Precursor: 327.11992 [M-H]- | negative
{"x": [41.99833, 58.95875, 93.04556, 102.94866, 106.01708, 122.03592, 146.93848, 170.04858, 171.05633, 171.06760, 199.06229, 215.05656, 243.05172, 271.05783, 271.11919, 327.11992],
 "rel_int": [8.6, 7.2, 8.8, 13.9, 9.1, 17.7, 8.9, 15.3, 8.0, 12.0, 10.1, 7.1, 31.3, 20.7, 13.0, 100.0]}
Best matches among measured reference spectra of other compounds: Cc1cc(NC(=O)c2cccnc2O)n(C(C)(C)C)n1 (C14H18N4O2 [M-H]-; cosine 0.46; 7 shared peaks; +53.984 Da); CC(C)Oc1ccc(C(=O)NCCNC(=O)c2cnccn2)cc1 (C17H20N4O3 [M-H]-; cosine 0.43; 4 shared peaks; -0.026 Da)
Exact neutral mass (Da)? 328.1284
Elemental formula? C15H16N6O3
Which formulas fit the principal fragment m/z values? 271.05783 C11H7N6O3-, 41.99833 CNO-
List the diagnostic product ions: 41.99833 = cyanate
In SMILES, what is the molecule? CC(C)(C)OC(=O)c1ccc(-n2[nH]cc(-n3ccnn3)c2=O)nc1
Identity: IOX4
Instrument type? Orbitrap ID-X, MSn scans merged into one pseudo-MS2
Energy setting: NCE 20/30/40/60 merged
